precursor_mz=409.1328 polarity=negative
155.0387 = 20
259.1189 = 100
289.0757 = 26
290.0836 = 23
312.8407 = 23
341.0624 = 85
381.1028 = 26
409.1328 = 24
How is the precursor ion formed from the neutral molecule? [M-H]-. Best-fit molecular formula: C21H22N4O3S. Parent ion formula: C21H21N4O3S-. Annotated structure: CCn1c(CNC(=O)c2ccc(OC)cc2)nnc1SCC(=O)c1ccccc1. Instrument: Orbitrap ID-X. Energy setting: 30% (normalized).
